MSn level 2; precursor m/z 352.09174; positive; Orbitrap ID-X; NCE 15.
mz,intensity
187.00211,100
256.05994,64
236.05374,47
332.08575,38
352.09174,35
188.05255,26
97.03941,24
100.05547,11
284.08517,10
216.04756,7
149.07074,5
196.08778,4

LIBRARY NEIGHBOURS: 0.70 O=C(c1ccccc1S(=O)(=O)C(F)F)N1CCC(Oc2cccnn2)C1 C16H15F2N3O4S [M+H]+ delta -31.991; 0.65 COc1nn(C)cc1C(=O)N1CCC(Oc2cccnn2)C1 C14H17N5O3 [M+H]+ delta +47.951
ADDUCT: [M+H]+
CANDIDATE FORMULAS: C14H17F3NO4P (-0.8 ppm), C11H10FN9O4 (+1.4 ppm), C16H15F2N3O2S (-2.4 ppm), C12H18ClN3O7 (+3.2 ppm); 52 CHNOPSFCl formulas within 5 ppm
FORMULA: C16H15F2N3O2S
FRAGMENTS: 256.05994 C12H12F2NOS+, 236.05374 C12H11FNOS+, 187.00211 C8H5F2OS+
SMILES: O=C(c1ccccc1SC(F)F)N1CCC(Oc2ccncn2)C1
